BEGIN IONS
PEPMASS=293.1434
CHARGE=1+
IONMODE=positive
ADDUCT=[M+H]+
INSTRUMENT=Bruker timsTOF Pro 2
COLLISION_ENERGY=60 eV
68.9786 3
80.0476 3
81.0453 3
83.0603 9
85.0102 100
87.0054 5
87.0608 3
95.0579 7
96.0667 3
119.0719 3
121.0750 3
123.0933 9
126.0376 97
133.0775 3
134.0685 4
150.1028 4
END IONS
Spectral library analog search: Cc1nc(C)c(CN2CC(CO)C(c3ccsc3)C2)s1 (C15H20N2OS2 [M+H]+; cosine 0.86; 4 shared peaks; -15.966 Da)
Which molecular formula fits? C14H20N4OS
Record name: (2S,3S)-N-[(2,4-dimethyl-1,3-thiazol-5-yl)methyl]-2-(1-methyl-1H-imidazol-2-yl)oxolan-3-amine
SMILES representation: C1(c2nccn2C)OCCC1NCc1sc(C)nc1C
